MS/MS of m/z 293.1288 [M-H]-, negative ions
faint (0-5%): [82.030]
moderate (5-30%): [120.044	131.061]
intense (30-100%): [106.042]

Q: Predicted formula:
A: C18H18N2O2
Q: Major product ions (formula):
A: 120.044 C7H6NO-; 106.042 C7H6O-; 82.030 C4H4NO-
Q: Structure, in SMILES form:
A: Cc1coc(-c2cc(NCc3cccc(O)c3)ccc2C)n1
Q: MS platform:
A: Bruker timsTOF Pro 2
Q: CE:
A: 60 eV
Q: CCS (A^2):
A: 186.4
